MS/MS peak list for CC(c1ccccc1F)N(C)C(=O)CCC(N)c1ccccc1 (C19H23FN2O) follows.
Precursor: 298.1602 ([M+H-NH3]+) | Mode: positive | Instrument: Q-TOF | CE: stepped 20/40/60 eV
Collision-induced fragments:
strong (>30%): 176.1076 [C11H14NO+] 123.0608 [C8H8F+] 103.0544 [C8H7+] 298.1608 [C19H21FNO+]
medium (5-30%): 77.0388 [C6H5+] 91.0544 [C7H7+] 117.0702 [C9H9+]
weak (<5%): 119.0859 [C9H11+] 127.0543 [C10H7+] 115.0544 [C9H7+] 145.0653 [C10H9O+] 134.0970
CCS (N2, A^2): 168.8
